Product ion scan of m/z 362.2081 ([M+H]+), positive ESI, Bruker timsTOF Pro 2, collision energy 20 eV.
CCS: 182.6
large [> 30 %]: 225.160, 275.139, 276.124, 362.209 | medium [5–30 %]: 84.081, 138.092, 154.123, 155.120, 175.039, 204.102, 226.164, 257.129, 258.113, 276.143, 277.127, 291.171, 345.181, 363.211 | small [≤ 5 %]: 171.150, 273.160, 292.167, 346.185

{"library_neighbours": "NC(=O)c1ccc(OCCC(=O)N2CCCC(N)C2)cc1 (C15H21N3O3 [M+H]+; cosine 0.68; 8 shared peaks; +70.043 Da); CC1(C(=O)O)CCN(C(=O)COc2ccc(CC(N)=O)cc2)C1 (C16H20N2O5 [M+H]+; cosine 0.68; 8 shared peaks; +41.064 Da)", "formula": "C19H27N3O4", "fragments": "345.181 C19H25N2O4+, 275.139 C15H19N2O3+, 258.113 C15H16NO3+, 225.160 C12H21N2O2+, 204.102 C12H14NO2+, 175.039 C10H7O3+, 154.123 C9H16NO+, 138.092 C8H12NO+", "smiles": "O=C(CCOc1ccccc1C(N)=O)N1CCCC(NC(=O)CCC)C1"}
